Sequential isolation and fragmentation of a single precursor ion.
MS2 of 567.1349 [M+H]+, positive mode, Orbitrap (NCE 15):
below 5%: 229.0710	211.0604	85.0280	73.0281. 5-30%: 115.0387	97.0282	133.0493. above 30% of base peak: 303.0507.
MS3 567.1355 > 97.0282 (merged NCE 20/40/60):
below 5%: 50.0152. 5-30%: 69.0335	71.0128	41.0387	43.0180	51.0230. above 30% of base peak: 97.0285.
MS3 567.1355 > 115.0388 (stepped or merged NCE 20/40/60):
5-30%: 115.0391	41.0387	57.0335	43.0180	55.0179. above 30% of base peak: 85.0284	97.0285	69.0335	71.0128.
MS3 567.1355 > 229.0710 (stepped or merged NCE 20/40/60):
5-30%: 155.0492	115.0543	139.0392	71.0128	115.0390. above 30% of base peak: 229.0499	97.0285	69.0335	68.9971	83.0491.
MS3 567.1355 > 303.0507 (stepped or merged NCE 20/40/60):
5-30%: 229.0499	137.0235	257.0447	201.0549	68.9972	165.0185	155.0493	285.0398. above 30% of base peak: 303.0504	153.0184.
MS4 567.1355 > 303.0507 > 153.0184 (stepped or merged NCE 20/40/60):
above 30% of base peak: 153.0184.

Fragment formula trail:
C25H27O15+ -(C20H22O13)-> C5H5O2+
C25H27O15+ -(C20H20O12)-> C5H7O3+
C25H27O15+ -(C15H14O9)-> C10H13O6+
C25H27O15+ -(C10H16O8)-> C15H11O7+ -(C8H6O3)-> C7H5O4+
FORMULA: C25H26O15
CLASS: Phenylpropanoids and polyketides > Flavonoids > Flavonoid glycosides
NP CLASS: Shikimates and Phenylpropanoids / Flavonoids
SMILES: O=c1c(OC2OC(CO)C(O)C2OC2OCC(O)C(O)C2O)c(-c2ccc(O)c(O)c2)oc2cc(O)cc(O)c12
NAME: Quercetin 3-xylosyl-(1->2)-alpha-L-arabinofuranoside
